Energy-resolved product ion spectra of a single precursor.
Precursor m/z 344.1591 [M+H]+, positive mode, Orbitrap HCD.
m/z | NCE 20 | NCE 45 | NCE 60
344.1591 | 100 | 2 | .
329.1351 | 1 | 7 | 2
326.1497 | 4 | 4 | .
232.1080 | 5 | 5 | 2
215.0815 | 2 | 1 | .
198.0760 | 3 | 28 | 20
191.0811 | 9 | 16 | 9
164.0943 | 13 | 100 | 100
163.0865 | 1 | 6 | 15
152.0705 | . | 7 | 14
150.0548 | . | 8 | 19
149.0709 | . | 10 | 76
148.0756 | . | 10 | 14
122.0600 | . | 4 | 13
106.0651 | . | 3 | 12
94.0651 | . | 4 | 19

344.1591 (C18H22N3O4+) dominates at low energy and 164.0943 (C9H12N2O+) at high energy.
{"fragments": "191.0811 C10H11N2O2+; 164.0943 C9H12N2O+; 163.0865 C9H11N2O+; 152.0705 C8H10NO2+; 150.0548 C8H8NO2+; 149.0709 C8H9N2O+; 148.0756 C9H10NO+; 122.0600 C7H8NO+", "formula": "C18H21N3O4", "smiles": "c1(C(=O)Nc2ccc3c(c2)N(C)CCO3)coc(C2CCOCC2)n1"}
